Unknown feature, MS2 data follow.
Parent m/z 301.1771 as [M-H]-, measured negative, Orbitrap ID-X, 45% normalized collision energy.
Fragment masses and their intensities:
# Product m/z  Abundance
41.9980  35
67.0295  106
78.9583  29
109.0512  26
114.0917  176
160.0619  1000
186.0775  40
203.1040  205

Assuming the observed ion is [M-H]-, M is 301.1771 + 1.0073 = 302.1844 Da.
Formula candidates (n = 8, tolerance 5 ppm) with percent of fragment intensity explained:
C14H26N2O5 +0.7 ppm, 20%
C15H22N6O -3.7 ppm, 98%
C17H25F3O -4.5 ppm, 13%
The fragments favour C15H22N6O (-3.7 ppm; RDBE 8).
Which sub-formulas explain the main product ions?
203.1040 C9H11N6-, loss of C6H10O
186.0775 C9H8N5-, loss of C6H13NO
160.0619 C7H6N5-, loss of C8H15NO
114.0917 C6H12NO-, loss of C9H9N5
67.0295 C3H3N2-, loss of C12H18N4O
41.9980 CNO-, loss of C14H21N5; cyanate
The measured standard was 2-ethyl-N-(2-{[6-(1H-pyrazol-1-yl)-3-pyridazinyl]amino}ethyl)butanamide (C15H22N6O), SMILES C(C)C(CC)C(=O)NCCNc1ccc(-n2cccn2)nn1.
